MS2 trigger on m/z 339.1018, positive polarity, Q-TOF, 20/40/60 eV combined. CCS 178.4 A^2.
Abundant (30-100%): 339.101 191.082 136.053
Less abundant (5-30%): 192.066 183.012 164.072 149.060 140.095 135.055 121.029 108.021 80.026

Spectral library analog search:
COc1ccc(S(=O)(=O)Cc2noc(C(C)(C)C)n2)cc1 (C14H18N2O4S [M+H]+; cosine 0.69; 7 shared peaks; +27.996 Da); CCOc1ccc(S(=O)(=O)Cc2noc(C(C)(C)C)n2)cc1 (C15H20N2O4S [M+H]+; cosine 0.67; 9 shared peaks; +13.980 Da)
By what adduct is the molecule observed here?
[M+H]+
Candidate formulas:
C15H18N2O5S (+2.6 ppm), C11H9F3N10 (-5.5 ppm), C11H12ClFN10 (+7.8 ppm), C21H13F3O (+7.9 ppm); 93 CHNOPSFCl formulas within 10 ppm
Give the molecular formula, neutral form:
C15H18N2O5S
Key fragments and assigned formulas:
136.053 C8H8O2+; 108.021 C6H4O2+; 80.026 C5H4O+
Any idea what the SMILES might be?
o1nc(CS(=O)(=O)c2ccc3c(c2)OCCO3)nc1C(C)(C)C
